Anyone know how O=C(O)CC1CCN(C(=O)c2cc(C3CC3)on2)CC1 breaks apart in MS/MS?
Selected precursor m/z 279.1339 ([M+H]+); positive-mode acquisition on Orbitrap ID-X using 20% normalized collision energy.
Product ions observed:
+++ [over 30%]: 83.049 [C5H7O+] / 217.097 [C12H13N2O2+] / 261.123 [C14H17N2O3+] / 279.134 [C14H19N2O4+] | ++ [5 to 30%]: 82.065 [C5H8N+] / 152.071 [C8H10NO2+] / 170.081 [C8H12NO3+] | + [up to 5%]: 81.070 [C6H9+] / 85.065 [C5H9O+] / 124.076 [C7H10NO+] / 126.091 [C7H12NO+] / 127.075 [C7H11O2+] / 128.071 [C6H10NO2+] / 179.082 [C9H11N2O2+]
